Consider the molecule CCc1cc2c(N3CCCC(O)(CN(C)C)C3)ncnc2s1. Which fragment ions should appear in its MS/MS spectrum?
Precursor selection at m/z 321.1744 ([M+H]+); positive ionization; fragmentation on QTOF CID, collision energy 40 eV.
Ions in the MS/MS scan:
TALL [over 30%]: 258.106 [C14H16N3S+] | MEDIUM [5 to 30%]: 163.033 [C8H7N2S+], 180.060 [C8H10N3S+], 243.083, 276.117 [C14H18N3OS+] | SHORT [up to 5%]: 96.081 [C6H10N+], 164.031, 192.060 [C9H10N3S+], 216.059 [C11H10N3S+], 218.075 [C11H12N3S+], 229.074, 230.076 [C12H12N3S+]
CCS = 176.2
